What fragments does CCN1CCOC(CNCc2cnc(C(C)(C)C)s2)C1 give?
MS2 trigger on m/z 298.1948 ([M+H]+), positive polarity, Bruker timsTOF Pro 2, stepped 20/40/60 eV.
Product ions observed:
| M/Z | INTENSITY | Annotation |
| --- | --- | --- |
| 298.195 | 25 | C15H28N3OS+ |
| 156.067 | 5 |  |
| 154.069 | 100 | C8H12NS+ |
| 139.044 | 7 | C7H9NS+ |
| 137.042 | 30 | C8H9S+ |
| 120.081 | 23 |  |
| 96.081 | 12 | C6H10N+ |
CCS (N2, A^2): 170.1
